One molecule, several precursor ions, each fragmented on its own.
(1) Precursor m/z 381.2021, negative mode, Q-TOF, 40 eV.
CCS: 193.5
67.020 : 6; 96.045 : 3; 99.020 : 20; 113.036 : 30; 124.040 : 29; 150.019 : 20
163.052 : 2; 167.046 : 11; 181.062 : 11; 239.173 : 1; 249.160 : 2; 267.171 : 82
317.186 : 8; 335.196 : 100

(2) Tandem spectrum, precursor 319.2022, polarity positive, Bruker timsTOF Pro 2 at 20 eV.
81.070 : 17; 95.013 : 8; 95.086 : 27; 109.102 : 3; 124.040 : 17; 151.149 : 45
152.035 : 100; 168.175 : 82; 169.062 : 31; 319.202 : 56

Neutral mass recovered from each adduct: 336.2039 from 381.2021 as [M+HCOO]-; 336.2055 from 319.2022 as [M+H-H2O]+.
Formula: C18H28N2O4
Fragments: from the [M+H-H2O]+ precursor, 169.062 C7H9N2O3+, 168.175 C11H22N+, 152.035 C7H6NO3+, 151.149 C11H19+, 95.086 C7H11+
Smiles: CC(C)(C)C1CCC(O)(CNC(=O)CNC(=O)c2ccoc2)CC1
